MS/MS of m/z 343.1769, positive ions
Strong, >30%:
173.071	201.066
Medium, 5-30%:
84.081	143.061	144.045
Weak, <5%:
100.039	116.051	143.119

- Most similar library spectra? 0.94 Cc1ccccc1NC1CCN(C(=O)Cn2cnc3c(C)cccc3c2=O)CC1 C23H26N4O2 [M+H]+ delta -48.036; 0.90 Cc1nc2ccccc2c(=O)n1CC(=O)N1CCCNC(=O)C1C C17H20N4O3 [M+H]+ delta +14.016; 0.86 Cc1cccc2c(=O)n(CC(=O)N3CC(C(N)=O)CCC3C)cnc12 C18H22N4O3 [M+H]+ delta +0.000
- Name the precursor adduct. [M+H]+
- So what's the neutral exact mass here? 342.1692
- Anyone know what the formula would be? C18H22N4O3
- Precursor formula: C18H23N4O3+
- Which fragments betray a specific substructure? 84.081 = tetrahydropyridinium (piperidine type)
- SMILES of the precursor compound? Cc1cccc2c(=O)n(CC(=O)N3CCCCC3CC(N)=O)cnc12
- Instrument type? Bruker timsTOF Pro 2
- CE: 40 eV
- Collision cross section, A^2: 182.1
